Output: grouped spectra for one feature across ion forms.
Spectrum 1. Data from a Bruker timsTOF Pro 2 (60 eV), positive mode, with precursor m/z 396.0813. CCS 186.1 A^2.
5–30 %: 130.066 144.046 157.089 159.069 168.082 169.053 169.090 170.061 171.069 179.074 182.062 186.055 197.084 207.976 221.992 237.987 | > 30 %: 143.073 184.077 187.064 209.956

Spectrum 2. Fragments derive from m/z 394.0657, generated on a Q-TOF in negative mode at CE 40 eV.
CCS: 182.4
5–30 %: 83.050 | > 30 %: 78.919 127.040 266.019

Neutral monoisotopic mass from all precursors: 395.0740 from 396.0813 as [M+H]+, 395.0730 from 394.0657 as [M-H]-.
Formula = C18H22BrNO4
Fragments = from the [M-H]- precursor, 266.019 C12H13BrNO-, 127.040 C6H7O3-, 83.050 C5H7O-, 78.919 Br-
Smiles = CC(C)(CC(=O)N1CC2(CCOCC2)c2ccc(Br)cc21)C(=O)O
